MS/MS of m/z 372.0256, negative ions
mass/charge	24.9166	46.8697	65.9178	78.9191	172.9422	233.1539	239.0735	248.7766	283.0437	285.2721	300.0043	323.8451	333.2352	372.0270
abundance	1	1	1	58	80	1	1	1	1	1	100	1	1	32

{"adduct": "[M-H]-", "formula": "C15H17BrFNO4", "fragments": "300.0043 C12H12BrFNO2-, 172.9422 C6H3BrF-, 78.9191 Br-", "diagnostic_ions": "78.9191 = bromide", "rdbe": "7", "groups": "carboxylic acid, amide, benzene ring, aryl fluoride, aryl bromide", "smiles": "O=C(c1cc(Br)ccc1F)N(CCC(=O)O)C1CCOCC1", "name": "3-[1-(5-bromo-2-fluorophenyl)-N-(oxan-4-yl)formamido]propanoic acid", "instrument": "Bruker timsTOF Pro 2", "collision_energy": "stepped 20/40/60 eV", "ccs": "186.4"}
